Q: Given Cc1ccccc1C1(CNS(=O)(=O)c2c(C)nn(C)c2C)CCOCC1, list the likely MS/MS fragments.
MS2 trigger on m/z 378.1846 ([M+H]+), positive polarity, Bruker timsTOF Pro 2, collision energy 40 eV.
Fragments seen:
dominant: 105.0702 [C8H9+]	143.0859 [C11H11+]	173.0385	190.0652 | intermediate: 109.0766 [C6H9N2+]	110.0840 [C6H10N2+]	111.0919 [C6H11N2+]	125.0712	128.0626 [C10H8+]	129.0694 [C10H9+]	131.0862 [C10H11+]	145.1015 [C11H13+]	156.0935 [C12H12+]	159.1171 [C12H15+]	171.1172 [C13H15+]	175.0353
